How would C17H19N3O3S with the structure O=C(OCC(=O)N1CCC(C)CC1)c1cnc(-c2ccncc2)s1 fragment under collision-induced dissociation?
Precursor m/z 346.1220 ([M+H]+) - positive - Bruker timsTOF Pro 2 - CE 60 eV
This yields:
mass/charge I(rel) annotation
70.0663 3 C4H8N+
98.0976 10 C6H12N+
105.0459 34
112.1131 20 C7H14N+
119.0619 2
123.0150 9
136.0219 3
151.0332 8
162.0255 3 C8H6N2S+
163.0330 100 C8H7N2S+
175.0331 4 C9H7N2S+
176.0413 14 C9H8N2S+
188.0286 2
189.0483 2
202.0562 2
207.0230 59
Collision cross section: 195.2
